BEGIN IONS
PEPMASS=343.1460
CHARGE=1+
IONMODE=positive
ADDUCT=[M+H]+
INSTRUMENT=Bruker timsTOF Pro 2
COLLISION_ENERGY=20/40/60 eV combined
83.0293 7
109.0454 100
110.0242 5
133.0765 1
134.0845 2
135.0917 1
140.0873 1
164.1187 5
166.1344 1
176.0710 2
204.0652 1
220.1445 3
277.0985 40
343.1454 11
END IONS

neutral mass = 342.1380
precursor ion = C19H20FN2O3+
diagnostic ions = 109.0454 = fluorobenzyl
formula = C19H19FN2O3
rdbe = 11
smiles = CN(Cc1cccc(F)c1)C(=O)CN1C(=O)C2C3C=CC(C3)C2C1=O
